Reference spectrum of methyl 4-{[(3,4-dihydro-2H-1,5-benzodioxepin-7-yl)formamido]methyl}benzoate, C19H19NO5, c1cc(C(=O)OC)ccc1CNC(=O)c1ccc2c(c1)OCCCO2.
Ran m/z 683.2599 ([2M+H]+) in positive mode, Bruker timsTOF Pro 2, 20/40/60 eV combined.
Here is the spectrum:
- TALL (over 30%): 149.0602 [C9H9O2+], 342.1334 [C19H20NO5+]
- MEDIUM (5 to 30%): 177.0549 [C10H9O3+], 310.1075 [C18H16NO4+]
CCS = 261.8
